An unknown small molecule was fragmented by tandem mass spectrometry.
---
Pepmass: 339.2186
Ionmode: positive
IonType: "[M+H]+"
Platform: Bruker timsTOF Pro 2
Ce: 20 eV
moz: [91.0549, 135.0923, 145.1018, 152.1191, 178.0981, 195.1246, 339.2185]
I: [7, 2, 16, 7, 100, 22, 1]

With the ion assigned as [M+H]+, the free molecule has mass 339.2186 - 1.0073 = 338.2113.
formula_candidates=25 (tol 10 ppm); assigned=C20H26N4O; error=+2.0 ppm; rdbe=10
Fragment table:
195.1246 C9H15N4O+, loss of C11H12
178.0981 C9H12N3O+, loss of C11H15N
152.1191 C8H14N3+, loss of C12H13NO
145.1018 C11H13+, loss of C9H14N4O
91.0549 C7H7+, loss of C13H20N4O; benzyl/tropylium
Product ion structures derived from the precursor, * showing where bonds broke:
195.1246 *NC(=O)N1CCC(c2ccn[nH]2)CC1
178.0981 *C(=O)N1CCC(c2ccn[nH]2)CC1
152.1191 *N1CCC(c2ccn[nH]2)CC1
145.1018 *C(c1ccccc1)C1CCC1
Answer: C20H26N4O, O=C(NC(c1ccccc1)C1CCC1)N1CCC(c2ccn[nH]2)CC1
